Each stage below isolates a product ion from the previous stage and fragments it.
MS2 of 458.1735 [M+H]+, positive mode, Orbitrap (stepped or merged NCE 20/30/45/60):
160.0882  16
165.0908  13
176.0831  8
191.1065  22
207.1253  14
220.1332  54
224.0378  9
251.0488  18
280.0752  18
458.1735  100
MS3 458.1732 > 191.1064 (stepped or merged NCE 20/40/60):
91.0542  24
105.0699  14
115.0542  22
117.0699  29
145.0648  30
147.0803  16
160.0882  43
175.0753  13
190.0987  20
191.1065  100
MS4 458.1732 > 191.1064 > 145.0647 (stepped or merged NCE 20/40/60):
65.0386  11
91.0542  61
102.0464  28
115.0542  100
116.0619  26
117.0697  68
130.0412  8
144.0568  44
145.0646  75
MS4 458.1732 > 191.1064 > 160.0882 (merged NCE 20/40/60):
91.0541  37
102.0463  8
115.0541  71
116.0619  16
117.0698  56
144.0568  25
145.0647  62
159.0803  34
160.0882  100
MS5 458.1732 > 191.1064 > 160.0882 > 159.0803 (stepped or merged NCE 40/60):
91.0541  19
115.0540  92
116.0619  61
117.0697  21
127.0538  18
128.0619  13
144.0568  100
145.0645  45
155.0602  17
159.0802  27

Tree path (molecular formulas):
C23H28N3O5S+ -(C11H13N3O3S)-> C12H15O2+ -(C2H6O)-> C10H9O+
C23H28N3O5S+ -(C11H13N3O3S)-> C12H15O2+ -(CH3O)-> C11H12O+ -(H)-> C11H11O+
formula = C23H27N3O5S
smiles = s1c(C(=O)OCC)c(C)c2c(=O)[nH]c(CN3CCc4cc(OC)c(OC)cc4C3C)nc12
